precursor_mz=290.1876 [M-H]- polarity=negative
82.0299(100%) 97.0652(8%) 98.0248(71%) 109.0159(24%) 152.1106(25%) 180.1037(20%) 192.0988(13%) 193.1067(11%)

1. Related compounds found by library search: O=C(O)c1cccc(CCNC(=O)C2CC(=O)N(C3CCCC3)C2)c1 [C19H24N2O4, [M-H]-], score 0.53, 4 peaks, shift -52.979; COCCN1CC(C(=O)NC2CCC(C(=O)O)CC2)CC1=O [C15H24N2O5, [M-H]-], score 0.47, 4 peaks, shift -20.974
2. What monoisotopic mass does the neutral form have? 291.1947
3. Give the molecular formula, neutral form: C16H25N3O2
4. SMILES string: CCC(CC#N)NC(=O)C1CC(=O)N(C2CCCCC2)C1
5. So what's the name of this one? N-(1-cyanobutan-2-yl)-1-cyclohexyl-5-oxopyrrolidine-3-carboxamide
6. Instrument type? Bruker timsTOF Pro 2
7. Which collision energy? 60 eV
8. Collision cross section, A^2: 179.2
